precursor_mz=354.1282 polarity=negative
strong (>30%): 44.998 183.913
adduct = [M+HCOO]-
formula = C18H19N3S
instrument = Orbitrap ID-X
collision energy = 60% (normalized)
